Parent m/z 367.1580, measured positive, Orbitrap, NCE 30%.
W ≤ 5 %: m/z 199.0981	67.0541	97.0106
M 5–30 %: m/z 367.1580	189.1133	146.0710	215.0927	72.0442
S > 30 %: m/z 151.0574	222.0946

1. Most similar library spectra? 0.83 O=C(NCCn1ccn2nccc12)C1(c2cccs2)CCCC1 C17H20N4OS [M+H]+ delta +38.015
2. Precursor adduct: [M+H]+
3. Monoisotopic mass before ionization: 366.1514
4. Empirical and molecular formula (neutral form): C20H22N4OS
5. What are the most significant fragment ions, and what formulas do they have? 222.0946 C12H16NOS+; 215.0927 C11H11N4O+; 189.1133 C10H13N4+; 151.0574 C9H11S+; 146.0710 C8H8N3+
6. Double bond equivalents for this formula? 12
7. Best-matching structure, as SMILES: O=C(NCCn1cc(-c2cccnc2)cn1)C1(c2cccs2)CCCC1
